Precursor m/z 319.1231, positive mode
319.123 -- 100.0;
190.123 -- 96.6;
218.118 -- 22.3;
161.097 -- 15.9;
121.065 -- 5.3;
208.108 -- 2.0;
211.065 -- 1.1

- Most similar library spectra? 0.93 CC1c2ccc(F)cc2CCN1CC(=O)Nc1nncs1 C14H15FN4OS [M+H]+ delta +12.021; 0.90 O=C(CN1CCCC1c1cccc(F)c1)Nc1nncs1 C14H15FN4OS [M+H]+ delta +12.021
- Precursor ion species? [M+H]+
- Possible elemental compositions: C15H24ClO3P (+2.1 ppm), C15H18N4O2S (+2.4 ppm), C12H16F6N2O (-2.7 ppm), C22H19Cl (-5.4 ppm); 59 CHNOPSFCl formulas within 10 ppm
- Which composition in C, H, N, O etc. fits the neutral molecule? C15H18N4O2S
- Assigned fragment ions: 218.118 C13H16NO2+, 190.123 C12H16NO+, 161.097 C11H13O+, 121.065 C8H9O+
- What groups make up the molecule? amide, methoxy, tertiary amine, benzene ring, pyrrolidine
- Which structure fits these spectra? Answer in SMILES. c1cccc(OC)c1C1CCCN1CC(=O)Nc1nncs1
- Putative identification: 2-[2-(2-methoxyphenyl)pyrrolidin-1-yl]-N-(1,3,4-thiadiazol-2-yl)acetamide
- Instrument: Bruker timsTOF Pro 2
- Collision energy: 20 eV
- CCS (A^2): 171.8
